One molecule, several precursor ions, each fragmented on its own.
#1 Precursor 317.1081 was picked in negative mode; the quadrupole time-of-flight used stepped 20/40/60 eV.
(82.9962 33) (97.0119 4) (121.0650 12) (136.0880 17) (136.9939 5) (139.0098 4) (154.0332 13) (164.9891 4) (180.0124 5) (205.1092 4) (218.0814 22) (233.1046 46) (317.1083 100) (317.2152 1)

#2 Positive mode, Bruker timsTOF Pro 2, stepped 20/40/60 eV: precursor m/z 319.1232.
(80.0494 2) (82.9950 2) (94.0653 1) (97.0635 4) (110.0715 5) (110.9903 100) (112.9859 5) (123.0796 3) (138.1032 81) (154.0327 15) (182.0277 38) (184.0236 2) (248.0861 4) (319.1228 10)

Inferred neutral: 318.1154 from 317.1081 as [M-H]-; 318.1159 from 319.1232 as [M+H]+
Molecular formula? C15H18N4O2S
Identify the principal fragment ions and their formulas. from the [M-H]- precursor, 233.1046 C11H13N4O2-; 218.0814 C10H10N4O2-; 154.0332 C7H8NOS-; 136.0880 C7H10N3-; 82.9962 C4H3S-
Structure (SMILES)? CN(CC(=O)Nc1cc(C2CC2)nn1C)C(=O)c1cccs1
